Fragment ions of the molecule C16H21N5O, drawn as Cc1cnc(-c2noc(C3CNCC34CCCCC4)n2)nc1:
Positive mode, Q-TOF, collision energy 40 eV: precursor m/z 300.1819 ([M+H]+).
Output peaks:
above 30% of base peak: m/z 135.067 / 95.086 / 271.156 / 257.140
5-30%: m/z 137.093 / 138.128 / 120.056 / 189.077 / 109.102 / 91.055 / 93.070 / 93.045 / 123.081 / 177.077 / 67.055 / 166.123 / 81.070 / 300.182 / 124.113 / 79.055
